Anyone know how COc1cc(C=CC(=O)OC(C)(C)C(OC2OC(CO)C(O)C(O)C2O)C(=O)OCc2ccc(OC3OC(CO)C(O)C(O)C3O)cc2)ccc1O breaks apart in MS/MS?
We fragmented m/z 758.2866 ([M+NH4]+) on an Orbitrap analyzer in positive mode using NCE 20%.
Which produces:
mz,intensity
107.049,80
151.039,2
159.044,5
177.055,100
283.097,12
311.113,11
339.107,3
